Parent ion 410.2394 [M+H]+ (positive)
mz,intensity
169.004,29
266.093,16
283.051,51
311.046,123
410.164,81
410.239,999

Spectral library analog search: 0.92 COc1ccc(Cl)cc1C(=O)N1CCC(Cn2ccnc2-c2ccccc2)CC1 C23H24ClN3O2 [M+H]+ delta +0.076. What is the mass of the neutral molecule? 409.2325. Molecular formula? C19H31N5O5. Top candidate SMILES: CCCN1CCC2(CC1)NC(=O)N(CC(=O)N1CCN(C(=O)OCC)CC1)C2=O. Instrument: Orbitrap ID-X. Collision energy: NCE 20%.
